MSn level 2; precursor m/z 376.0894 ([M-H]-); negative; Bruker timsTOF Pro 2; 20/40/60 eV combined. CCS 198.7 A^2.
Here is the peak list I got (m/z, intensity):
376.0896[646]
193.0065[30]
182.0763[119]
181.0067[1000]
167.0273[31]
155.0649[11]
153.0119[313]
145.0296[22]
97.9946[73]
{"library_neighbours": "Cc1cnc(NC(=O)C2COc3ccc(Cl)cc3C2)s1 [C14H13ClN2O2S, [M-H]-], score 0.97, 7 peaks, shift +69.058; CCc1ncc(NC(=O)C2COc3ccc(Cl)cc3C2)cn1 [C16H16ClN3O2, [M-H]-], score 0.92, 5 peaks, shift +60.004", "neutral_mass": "377.0965", "candidate_formulas": "C18H20ClN3O2S (+0.5 ppm), C17H22Cl2FNO3 (+1.6 ppm), C15H18ClF6NO (-3.8 ppm), C11H23Cl2FN5O2P (+4.3 ppm); 127 CHNOPSFCl formulas within 10 ppm", "formula": "C18H20ClN3O2S", "precursor_ion": "C18H19ClN3O2S-", "fragments": "182.0763 C8H12N3S-; 181.0067 C9H6ClO2-; 153.0119 C8H6ClO-", "smiles": "O=C(Nc1ncc(C2CCNCC2)s1)C1COc2ccc(Cl)cc2C1"}
